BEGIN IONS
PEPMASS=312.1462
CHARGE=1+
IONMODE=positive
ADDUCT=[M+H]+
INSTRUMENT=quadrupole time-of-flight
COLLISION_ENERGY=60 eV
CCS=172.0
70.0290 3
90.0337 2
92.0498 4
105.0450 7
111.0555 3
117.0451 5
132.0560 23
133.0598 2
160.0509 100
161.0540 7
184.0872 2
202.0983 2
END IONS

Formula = C16H17N5O2
Groups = amide, methoxy, benzene ring, imidazole, pyrimidine
Smiles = CCCn1c(NC(=O)c2cc(OC)ncn2)nc2ccccc21
